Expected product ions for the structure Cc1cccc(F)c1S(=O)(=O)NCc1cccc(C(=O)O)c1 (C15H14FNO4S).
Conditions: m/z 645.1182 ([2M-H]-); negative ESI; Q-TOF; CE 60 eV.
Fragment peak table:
m/z (Th) | Rel. Int. | ion
188.019 | 1.000 | C7H7FNO2S-
155.017 | 0.457 | C7H7O2S-
258.061 | 0.248 | 
91.056 | 0.135 | C7H7-
168.012 | 0.119 | C7H6NO2S-
102.035 | 0.091 | C7H4N-
194.098 | 0.088 | 
146.024 | 0.071 | 
116.050 | 0.055 | C8H6N-
109.046 | 0.037 | C7H6F-
210.039 | 0.035 | 
302.049 | 0.035 | C15H12NO4S-
192.082 | 0.034 | 
CCS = 230.2
